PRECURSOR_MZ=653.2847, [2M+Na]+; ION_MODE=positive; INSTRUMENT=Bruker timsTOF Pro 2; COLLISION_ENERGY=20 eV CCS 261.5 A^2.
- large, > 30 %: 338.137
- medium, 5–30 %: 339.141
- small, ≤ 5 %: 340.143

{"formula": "C18H21NO4"}
